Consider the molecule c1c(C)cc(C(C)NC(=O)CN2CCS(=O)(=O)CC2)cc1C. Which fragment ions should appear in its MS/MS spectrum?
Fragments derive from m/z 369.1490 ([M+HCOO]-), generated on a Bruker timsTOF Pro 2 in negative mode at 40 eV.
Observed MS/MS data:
• 78.987;4%
• 205.134;100%
• 231.151;22%
• 259.181;13%
CCS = 187.5
